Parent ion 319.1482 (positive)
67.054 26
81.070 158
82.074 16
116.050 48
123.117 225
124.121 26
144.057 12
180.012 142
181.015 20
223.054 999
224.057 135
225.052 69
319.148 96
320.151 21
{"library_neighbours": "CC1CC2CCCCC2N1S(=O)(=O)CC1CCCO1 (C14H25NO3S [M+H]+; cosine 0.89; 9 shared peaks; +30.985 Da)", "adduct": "[M+H]+", "formula": "C17H22N2O2S", "precursor_ion": "C17H23N2O2S+", "fragments": "223.054 C10H11N2O2S+; 123.117 C9H15+; 81.070 C6H9+", "smiles": "Cc1ccc(C#N)cc1S(=O)(=O)N1C(C)CC2CCCCC21", "instrument": "Bruker timsTOF Pro 2", "collision_energy": "20 eV", "ccs": "171.2"}
